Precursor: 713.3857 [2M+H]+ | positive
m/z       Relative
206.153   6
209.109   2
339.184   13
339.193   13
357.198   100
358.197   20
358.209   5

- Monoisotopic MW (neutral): 356.1900
- Best-fit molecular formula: C21H25FN2O2
- Annotated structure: CN(CC(O)CCc1ccccc1)C1CCN(c2ccccc2F)C1=O
- MS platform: Bruker timsTOF Pro 2
- Collision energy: 40 eV
- CCS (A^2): 258.6
